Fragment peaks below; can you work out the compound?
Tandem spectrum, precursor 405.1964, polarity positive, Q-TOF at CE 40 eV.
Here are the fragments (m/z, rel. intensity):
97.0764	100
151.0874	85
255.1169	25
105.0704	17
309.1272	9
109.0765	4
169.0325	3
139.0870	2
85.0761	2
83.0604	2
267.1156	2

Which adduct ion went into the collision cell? [M+H]+
Which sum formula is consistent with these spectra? C20H28N4O3S
Structure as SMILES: Cc1ccc(C)c(S(=O)(=O)N2CCN(C(=O)CCn3nc(C)cc3C)CC2)c1
